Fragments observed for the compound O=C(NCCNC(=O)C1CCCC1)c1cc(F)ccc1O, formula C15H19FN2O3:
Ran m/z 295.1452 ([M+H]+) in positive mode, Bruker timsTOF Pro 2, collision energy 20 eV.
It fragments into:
69.070   30.3 (C5H9+), 97.065   26.4 (C6H9O+), 139.019   2.2 (C7H4FO2+), 139.123   5.8 (C8H15N2+), 140.107   40.2 (C8H14NO+), 157.134   63.8 (C8H17N2O+), 158.075   9.0, 181.078   33.9 (C9H10FN2O+), 182.062   99.0 (C9H9FNO2+), 199.088   100.0 (C9H12FN2O2+), 201.086   3.1, 295.146   49.6 (C15H20FN2O3+)
Collision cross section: 171.7
